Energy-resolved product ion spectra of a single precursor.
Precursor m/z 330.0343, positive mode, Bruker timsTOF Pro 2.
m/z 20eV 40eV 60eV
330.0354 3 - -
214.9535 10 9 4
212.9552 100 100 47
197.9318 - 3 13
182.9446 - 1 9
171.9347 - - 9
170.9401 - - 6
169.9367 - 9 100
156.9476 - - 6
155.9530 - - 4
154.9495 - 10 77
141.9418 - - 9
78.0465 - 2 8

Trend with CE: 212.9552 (C8H6BrO2+) dominant early, 169.9367 (C6H3BrO+) dominant late.
{"adduct": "[M+H]+", "fragments": "212.9552 C8H6BrO2+; 197.9318 C7H3BrO2+; 169.9367 C6H3BrO+; 154.9495 C6H4Br+", "formula": "C13H16BrNO4", "name": "3-[1-(4-bromo-2-methoxyphenyl)-N-ethylformamido]propanoic acid", "smiles": "CCN(CCC(=O)O)C(=O)c1ccc(Br)cc1OC"}
